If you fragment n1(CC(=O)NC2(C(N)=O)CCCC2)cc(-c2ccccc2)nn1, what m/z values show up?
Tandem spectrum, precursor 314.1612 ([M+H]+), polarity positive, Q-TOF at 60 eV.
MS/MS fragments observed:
m/z:67.055; y:20; annotation:C5H7+ | m/z:77.039; y:19; annotation:C6H5+ | m/z:82.065; y:26; annotation:C5H8N+ | m/z:84.081; y:100; annotation:C5H10N+ | m/z:91.054; y:51 | m/z:96.081; y:47; annotation:C6H10N+ | m/z:103.054; y:27 | m/z:111.092; y:9; annotation:C6H11N2+ | m/z:116.049; y:10 | m/z:130.066; y:11 | m/z:146.071; y:10; annotation:C8H8N3+ | m/z:156.081; y:8
CCS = 178.4
